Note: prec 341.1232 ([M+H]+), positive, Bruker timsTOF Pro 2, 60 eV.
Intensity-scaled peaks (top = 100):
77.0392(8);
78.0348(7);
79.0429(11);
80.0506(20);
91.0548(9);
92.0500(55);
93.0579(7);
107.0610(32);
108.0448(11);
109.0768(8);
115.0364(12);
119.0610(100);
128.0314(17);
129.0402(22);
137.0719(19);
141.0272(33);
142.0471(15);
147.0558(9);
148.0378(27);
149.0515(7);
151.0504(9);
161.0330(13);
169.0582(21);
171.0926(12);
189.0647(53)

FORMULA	C15H15F3N4O2
SMILES	O=C(Cn1nc(C(F)(F)F)c2c1CCC2)Nc1cnccc1CO
NAME	N-[4-(hydroxymethyl)pyridin-3-yl]-2-[3-(trifluoromethyl)-1H,4H,5H,6H-cyclopenta[c]pyrazol-1-yl]acetamide
